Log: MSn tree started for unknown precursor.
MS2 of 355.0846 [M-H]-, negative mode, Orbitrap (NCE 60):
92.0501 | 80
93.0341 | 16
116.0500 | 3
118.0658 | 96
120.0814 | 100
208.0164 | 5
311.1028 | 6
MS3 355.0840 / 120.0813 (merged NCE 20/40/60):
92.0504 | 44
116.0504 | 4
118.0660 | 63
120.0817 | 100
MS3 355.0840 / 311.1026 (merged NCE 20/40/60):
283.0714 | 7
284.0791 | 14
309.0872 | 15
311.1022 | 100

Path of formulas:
C19H16ClN2O3-, minus C11H6ClNO3 gives C8H10N-
Anyone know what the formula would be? C19H17ClN2O3
Any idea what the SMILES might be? CCN(C(=O)c1c(O)c2c(Cl)cccc2n(C)c1=O)c1ccccc1
Name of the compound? Laquinimod
